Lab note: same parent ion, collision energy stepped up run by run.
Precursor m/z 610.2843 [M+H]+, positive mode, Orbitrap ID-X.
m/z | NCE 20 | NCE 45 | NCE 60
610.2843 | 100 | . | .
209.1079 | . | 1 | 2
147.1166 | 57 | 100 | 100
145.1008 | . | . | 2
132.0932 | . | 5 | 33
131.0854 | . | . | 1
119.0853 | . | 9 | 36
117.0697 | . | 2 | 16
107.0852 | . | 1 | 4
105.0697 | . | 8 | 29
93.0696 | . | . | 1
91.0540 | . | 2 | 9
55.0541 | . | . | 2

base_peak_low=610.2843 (C35H40N5O3S+); base_peak_high=147.1166 (C11H15+)
Question: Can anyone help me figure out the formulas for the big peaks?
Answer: 147.1166 C11H15+, 132.0932 C10H12+, 119.0853 C9H11+, 117.0697 C9H9+, 105.0697 C8H9+
Question: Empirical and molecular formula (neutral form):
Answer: C35H39N5O3S
Question: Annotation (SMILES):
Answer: CCn1c(CCCc2ccc(-c3ccc(NS(=O)(=O)c4ccccc4)cn3)cc2)nn(Cc2ccc(C(C)(C)C)cc2)c1=O
